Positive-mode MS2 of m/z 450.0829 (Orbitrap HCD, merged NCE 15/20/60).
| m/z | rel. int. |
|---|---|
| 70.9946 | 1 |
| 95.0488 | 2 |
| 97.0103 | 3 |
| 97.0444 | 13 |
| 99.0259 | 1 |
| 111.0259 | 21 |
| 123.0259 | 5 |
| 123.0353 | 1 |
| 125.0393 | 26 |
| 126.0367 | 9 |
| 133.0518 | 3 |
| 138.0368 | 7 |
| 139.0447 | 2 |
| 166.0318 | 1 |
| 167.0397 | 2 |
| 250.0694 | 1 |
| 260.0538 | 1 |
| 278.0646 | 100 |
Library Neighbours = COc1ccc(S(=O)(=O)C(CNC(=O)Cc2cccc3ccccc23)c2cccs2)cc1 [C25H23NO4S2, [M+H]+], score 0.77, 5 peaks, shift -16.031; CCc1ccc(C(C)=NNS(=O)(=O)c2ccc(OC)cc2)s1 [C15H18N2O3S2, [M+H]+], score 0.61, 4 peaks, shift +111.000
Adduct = [M+H]+
Neutral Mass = 449.0767
Candidate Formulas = C19H11F4N5O4 (+2.0 ppm), C21H20FNO5S2 (-2.4 ppm), C21H12FN5O6 (-3.4 ppm), C21H18Cl2F5N (+4.4 ppm), C15H26Cl2FN3O3S2 (-4.6 ppm); 164 CHNOPSFCl formulas within 5 ppm
Formula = C21H20FNO5S2
Groups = amide, sulfone, methoxy, benzene ring, thiophene, aryl fluoride
Smiles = COc1ccc(S(=O)(=O)C(CNC(=O)COc2ccccc2F)c2cccs2)cc1
